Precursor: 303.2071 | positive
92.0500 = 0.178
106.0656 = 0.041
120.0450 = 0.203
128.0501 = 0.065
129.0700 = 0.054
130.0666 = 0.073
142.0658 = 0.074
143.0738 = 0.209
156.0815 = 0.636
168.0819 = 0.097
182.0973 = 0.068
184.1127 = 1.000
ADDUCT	[M+H]+
NEUTRAL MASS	302.1994
CANDIDATE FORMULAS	C18H26N2O2 (+1.3 ppm), C15H27FN2O3 (-2.5 ppm), C16H25F3N2 (+9.4 ppm); 11 CHNOPSFCl formulas within 10 ppm
FORMULA	C18H26N2O2
SMILES	c1ccc(C(=O)N2CCC(C)(O)C2)c(NC2CCCCC2)c1
INSTRUMENT	Bruker timsTOF Pro 2
COLLISION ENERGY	60 eV
CCS	172.8
